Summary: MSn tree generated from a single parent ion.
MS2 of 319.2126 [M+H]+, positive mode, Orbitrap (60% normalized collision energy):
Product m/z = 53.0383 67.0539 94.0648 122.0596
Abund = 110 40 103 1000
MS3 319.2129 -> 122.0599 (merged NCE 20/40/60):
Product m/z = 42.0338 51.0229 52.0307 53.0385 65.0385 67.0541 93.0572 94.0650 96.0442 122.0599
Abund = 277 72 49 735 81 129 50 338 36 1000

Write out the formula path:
C17H27N4O2+ -(C10H19N3O)-> C7H8NO+
- Which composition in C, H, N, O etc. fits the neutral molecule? C17H26N4O2
- Elucidated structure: COc1ccc(CN2CCN(C(=O)NC3CCCC3)CC2)cn1
- Give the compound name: N-CYCLOPENTYL-4-[(6-METHOXYPYRIDIN-3-YL)METHYL]PIPERAZINE-1-CARBOXAMIDE
